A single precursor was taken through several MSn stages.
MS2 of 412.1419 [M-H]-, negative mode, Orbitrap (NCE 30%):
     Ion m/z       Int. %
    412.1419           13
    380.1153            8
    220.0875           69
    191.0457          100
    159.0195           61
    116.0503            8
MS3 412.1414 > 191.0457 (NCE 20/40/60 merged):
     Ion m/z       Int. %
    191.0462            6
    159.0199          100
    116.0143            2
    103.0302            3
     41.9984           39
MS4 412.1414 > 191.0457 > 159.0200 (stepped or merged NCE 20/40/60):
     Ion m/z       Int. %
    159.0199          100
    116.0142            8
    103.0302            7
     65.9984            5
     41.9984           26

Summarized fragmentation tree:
C23H18N5O3- -(C14H11N3)-> C9H7N2O3- -(CH4O)-> C8H3N2O2-
{"formula": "C23H19N5O3", "smiles": "COC(=O)Nc1ccc(NC(=O)c2cn(-c3ccccc3)nc2-c2cccnc2)cc1"}
